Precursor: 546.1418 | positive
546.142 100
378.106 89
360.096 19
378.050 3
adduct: [M+H]+
candidate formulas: C25H22F3N5O4S (+0.1 ppm), C25H26Cl2FN7S (+2.5 ppm), C22H29ClF5N3OS2 (-2.8 ppm), C17H30Cl2FN9O2S2 (+3.7 ppm), C22H22F2N9O2PS (+4.1 ppm); 297 CHNOPSFCl formulas within 5 ppm
formula: C25H22F3N5O4S
fragments: 360.096 C18H13F3N3O2+
class: Organoheterocyclic compounds > Pyridines and derivatives > Pyrazolylpyridines
groups: amide, sulfone, benzene ring, pyridine, pyrazole, trifluoromethyl
smiles: Cc1c(-c2ccnn2C)cc(C(=O)NCc2ccc(S(C)(=O)=O)cn2)c(=O)n1-c1cccc(C(F)(F)F)c1
instrument: Orbitrap ID-X
collision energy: 20% (normalized)
